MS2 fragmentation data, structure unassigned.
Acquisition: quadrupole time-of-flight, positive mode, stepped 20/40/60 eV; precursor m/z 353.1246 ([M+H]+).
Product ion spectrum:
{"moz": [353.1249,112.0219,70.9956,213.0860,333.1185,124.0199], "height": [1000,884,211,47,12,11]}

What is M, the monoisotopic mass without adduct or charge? 352.1169. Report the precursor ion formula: C16H19F2N4OS+. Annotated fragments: 213.0860 C10H14FN2S+; 112.0219 C5H6NS+. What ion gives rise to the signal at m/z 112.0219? C5H6NS+. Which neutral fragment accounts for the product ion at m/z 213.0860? C6H5FN2O. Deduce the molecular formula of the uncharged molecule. C16H18F2N4OS. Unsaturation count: 9. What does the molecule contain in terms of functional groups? amide; tertiary amine; pyridine; pyrrolidine; thiazole; aryl fluoride. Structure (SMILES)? Cc1nc(CN2CC(F)CC2CNC(=O)c2ccncc2F)cs1.
